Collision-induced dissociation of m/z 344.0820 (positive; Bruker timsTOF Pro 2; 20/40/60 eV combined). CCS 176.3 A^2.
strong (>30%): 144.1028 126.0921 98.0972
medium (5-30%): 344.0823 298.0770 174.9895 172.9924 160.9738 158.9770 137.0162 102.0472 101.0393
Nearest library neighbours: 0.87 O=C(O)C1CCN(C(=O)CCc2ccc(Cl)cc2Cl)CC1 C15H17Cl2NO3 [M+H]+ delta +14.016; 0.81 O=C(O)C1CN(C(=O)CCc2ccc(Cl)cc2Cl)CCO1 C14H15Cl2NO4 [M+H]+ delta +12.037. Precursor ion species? [M+H]+. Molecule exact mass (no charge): 343.0742. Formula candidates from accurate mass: C16H19Cl2NO3 (+1.5 ppm), C13H15F2N5S2 (+3.0 ppm), C16H6FN9 (+5.0 ppm); 93 CHNOPSFCl formulas within 10 ppm. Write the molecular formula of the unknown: C16H19Cl2NO3. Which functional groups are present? carboxylic acid; amide; benzene ring; piperidine; aryl chloride. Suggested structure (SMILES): CC1CCC(C(=O)O)CN1C(=O)CCc1ccc(Cl)c(Cl)c1.
